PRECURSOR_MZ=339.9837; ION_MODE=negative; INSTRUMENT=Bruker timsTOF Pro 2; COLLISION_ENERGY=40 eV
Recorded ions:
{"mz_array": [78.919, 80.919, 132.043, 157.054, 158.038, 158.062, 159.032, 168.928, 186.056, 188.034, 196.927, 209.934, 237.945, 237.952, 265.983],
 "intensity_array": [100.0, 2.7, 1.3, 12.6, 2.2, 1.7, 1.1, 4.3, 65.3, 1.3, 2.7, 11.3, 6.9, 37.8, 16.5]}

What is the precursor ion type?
[M-H]-
What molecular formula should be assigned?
C13H12BrNO5
Annotated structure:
C1(C(=O)O)CCCN1C(=O)c1cc(Br)c2c(c1)OCO2
Assigned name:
(2R)-1-(7-bromo-1,3-dioxaindane-5-carbonyl)pyrrolidine-2-carboxylic acid
